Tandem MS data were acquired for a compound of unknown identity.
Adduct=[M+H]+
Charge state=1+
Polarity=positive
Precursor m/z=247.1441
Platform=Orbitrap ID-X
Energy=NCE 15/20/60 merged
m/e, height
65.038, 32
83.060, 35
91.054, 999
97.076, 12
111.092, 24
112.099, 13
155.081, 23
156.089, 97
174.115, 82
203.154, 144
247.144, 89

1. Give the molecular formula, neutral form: C14H18N2O2
2. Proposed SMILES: O=C(OCc1ccccc1)N1CCNCC12CC2
